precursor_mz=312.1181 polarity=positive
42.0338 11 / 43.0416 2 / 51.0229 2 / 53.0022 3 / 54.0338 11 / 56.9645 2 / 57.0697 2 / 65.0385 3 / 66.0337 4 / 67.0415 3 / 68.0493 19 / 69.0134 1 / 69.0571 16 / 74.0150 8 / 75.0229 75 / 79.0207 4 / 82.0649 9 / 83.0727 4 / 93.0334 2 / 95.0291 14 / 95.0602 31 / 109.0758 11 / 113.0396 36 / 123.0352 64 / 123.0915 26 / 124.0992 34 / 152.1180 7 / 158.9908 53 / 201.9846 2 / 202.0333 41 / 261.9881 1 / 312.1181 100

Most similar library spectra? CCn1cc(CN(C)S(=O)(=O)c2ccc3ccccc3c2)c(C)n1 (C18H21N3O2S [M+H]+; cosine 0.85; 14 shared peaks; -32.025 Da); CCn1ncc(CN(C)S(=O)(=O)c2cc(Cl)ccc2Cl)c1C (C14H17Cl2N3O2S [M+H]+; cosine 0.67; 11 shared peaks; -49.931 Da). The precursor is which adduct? [M+H]+. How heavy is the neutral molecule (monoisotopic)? 311.1104. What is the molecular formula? C14H18FN3O2S. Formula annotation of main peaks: 202.0333 C8H9FNO2S+, 158.9908 C6H4FO2S+, 124.0992 C7H12N2+, 123.0915 C7H11N2+, 109.0758 C6H9N2+, 95.0602 C5H7N2+, 95.0291 C6H4F+, 75.0229 C6H3+. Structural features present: sulfonamide; benzene ring; pyrazole; aryl fluoride. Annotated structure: c1(C)nn(CC)cc1CN(C)S(=O)(=O)c1ccc(F)cc1. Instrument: Orbitrap ID-X, MSn scans merged into one pseudo-MS2. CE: merged NCE 20/40/45/60.
